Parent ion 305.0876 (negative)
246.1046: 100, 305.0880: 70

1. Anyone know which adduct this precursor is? [M-H]-
2. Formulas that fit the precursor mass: C14H15FN4OS (-0.6 ppm), C13H17ClF2N2O2 (+0.7 ppm), C8H14F4N4O4 (-0.8 ppm), C9H15F5N4S (+3.7 ppm), C6H14ClF3N8O (+5.7 ppm); 50 CHNOPSFCl formulas within 10 ppm
3. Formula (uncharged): C14H15FN4OS
4. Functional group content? amide, tertiary amine, benzene ring, pyrrolidine, aryl fluoride
5. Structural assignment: O=C(CN1CCCC1c1cccc(F)c1)Nc1nncs1
6. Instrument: Bruker timsTOF Pro 2
7. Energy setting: stepped 20/40/60 eV
8. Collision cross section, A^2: 172.7
